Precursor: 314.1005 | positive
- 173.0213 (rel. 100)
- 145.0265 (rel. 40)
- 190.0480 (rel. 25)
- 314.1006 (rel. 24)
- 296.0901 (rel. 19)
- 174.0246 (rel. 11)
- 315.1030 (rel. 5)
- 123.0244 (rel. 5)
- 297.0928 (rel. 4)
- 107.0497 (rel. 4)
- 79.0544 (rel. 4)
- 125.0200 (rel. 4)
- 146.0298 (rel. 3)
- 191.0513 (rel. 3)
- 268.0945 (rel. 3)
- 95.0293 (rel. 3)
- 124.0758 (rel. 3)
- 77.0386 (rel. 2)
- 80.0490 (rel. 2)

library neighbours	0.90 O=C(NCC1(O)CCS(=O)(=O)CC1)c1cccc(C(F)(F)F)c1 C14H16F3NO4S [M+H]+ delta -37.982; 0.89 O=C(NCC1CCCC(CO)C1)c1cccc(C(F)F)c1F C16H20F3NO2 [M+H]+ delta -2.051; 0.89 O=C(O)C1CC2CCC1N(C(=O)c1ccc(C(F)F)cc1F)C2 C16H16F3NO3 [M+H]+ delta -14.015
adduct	[M+H]+
neutral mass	313.0926
formula	C15H14F3NO3
diagnostic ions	77.0386 = phenyl
smiles	O=C(O)C1CC2CCC1N2C(=O)c1ccc(C(F)F)cc1F
instrument	Bruker timsTOF Pro 2
collision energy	20/40/60 eV combined
ccs	164.1
